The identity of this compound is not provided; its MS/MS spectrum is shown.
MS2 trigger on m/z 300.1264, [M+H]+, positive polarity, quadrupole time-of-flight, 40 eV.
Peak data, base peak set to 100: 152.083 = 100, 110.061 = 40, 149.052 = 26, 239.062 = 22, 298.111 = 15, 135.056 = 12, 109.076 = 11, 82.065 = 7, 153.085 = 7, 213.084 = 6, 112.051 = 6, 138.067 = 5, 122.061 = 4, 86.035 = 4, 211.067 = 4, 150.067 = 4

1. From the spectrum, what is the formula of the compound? C15H14FN5O
2. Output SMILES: N#Cc1ccc(N2CCC(c3cc(O)nc(N)n3)C2)c(F)c1
3. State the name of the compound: 4-[3-(2-amino-6-hydroxypyrimidin-4-yl)pyrrolidin-1-yl]-3-fluorobenzonitrile
